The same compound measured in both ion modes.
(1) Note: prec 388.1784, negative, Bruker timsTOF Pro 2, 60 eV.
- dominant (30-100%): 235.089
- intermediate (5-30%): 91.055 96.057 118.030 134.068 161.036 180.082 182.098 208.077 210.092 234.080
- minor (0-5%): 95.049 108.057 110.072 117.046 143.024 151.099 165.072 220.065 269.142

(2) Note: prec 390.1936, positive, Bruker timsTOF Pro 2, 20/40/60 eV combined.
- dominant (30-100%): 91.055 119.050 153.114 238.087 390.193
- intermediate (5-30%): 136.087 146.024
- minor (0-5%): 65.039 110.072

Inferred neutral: 389.1857 from 388.1784 as [M-H]-; 389.1863 from 390.1936 as [M+H]+
What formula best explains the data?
C22H23N5O2
Assign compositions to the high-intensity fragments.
from the [M-H]- precursor, 235.089 C15H11N2O-; 210.092 C14H12NO-; 208.077 C14H10NO-; 180.082 C13H10N-; 96.057 C4H6N3-
Which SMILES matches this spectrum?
Cc1cccc(C(=O)Nc2ccccc2C(=O)NC2CCc3nc(C)nn3C2)c1
